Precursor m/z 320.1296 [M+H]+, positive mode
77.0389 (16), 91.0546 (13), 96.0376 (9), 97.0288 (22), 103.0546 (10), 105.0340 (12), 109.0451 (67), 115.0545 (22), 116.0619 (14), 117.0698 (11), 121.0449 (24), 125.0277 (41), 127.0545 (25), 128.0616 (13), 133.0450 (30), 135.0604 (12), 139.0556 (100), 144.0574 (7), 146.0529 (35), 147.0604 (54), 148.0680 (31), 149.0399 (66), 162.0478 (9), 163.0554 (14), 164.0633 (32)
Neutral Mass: 319.1220
Candidate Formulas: C17H18FNO4 (+1.1 ppm), C15H20F3NOS (+1.7 ppm), C9H22FN3O6S (+3.1 ppm), C18H14FN5 (-3.1 ppm); 45 CHNOPSFCl formulas within 10 ppm
Formula: C17H18FNO4
Fragments: 164.0633 C10H9FO+; 149.0399 C9H6FO+; 148.0680 C10H9F+; 147.0604 C10H8F+; 146.0529 C10H7F+; 139.0556 C8H8FO+; 133.0450 C9H6F+; 109.0451 C7H6F+
Rdbe: 9
Smiles: c1coc(C(=O)O)c1CN1CCCC1c1ccc(OC)c(F)c1
Instrument: Bruker timsTOF Pro 2
Collision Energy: 60 eV
Ccs: 169.0
